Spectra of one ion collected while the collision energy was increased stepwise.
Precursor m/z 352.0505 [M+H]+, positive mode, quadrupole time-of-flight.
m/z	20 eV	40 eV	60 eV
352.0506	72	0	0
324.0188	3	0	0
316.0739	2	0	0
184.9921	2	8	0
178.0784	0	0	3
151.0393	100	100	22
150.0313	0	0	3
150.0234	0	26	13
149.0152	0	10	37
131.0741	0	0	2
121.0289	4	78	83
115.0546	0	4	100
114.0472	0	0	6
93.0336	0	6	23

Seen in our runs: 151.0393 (C8H7O3+) tops the low-energy scan, 115.0546 (C9H7+) tops the high-energy scan.
Formula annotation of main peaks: 151.0393 C8H7O3+; 150.0234 C9H7Cl+; 149.0152 C9H6Cl+; 121.0289 C7H5O2+; 115.0546 C9H7+; 93.0336 C6H5O+. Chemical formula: C17H15Cl2NO3. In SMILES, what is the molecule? c1(C(=O)NC2(c3c(Cl)cccc3Cl)CC2)occ2c1CCOC2.
